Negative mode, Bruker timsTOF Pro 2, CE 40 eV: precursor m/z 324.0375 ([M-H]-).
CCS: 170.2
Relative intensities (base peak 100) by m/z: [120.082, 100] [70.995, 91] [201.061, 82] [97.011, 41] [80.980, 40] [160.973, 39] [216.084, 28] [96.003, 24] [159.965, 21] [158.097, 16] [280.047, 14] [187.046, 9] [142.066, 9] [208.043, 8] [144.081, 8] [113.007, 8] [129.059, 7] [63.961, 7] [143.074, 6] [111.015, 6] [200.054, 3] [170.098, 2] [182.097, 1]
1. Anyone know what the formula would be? C14H15NO4S2
2. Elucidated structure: CCc1ccccc1NS(=O)(=O)c1cc(C)c(C(=O)O)s1
